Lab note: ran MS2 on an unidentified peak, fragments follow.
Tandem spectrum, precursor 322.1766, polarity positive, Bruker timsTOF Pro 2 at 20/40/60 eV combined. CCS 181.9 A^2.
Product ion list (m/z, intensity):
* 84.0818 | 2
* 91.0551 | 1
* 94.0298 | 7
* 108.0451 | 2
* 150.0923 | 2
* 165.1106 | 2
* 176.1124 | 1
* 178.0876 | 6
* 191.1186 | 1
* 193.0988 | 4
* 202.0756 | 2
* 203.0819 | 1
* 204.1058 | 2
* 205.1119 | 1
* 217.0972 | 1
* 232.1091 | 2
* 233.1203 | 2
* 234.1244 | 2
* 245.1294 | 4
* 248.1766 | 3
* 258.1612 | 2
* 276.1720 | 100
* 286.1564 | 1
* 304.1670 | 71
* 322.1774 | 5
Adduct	[M+H]+
Formula	C16H23N3O4
Smiles	CC(C)Cc1cc(C(=O)N2CCN(C)C(=O)C2CO)cc(O)n1
